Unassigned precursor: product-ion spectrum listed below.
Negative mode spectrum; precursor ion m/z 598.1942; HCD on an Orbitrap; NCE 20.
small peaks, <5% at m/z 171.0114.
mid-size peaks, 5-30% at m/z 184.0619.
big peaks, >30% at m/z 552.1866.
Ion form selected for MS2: [M+HCOO]-. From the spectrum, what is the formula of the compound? C26H23F4N9O. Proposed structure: N#CCC1(n2cc(-c3ncnc4[nH]ccc34)cn2)CN(C2CCN(C(=O)c3ccnc(C(F)(F)F)c3F)CC2)C1. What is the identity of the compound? Itacitinib.
